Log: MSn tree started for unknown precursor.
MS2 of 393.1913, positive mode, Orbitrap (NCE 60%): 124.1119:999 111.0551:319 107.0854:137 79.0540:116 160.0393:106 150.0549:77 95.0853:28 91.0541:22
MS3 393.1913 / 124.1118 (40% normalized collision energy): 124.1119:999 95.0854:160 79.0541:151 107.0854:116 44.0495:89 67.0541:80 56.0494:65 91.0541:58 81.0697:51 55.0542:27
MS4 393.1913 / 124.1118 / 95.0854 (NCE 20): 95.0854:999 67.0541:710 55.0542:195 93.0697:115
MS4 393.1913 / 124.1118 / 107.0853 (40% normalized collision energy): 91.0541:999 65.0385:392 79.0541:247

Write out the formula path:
C22H25N4O3+, minus C14H11N3O3 gives C8H14N+, minus CH3N gives C7H11+
C22H25N4O3+, minus C14H11N3O3 gives C8H14N+, minus H3N gives C8H11+
{"adduct": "[M+H]+", "formula": "C22H24N4O3", "smiles": "c1(OCC23CCCC2CN(C(=O)Cc2noc4ccccc24)C3)ncc(C)cn1"}
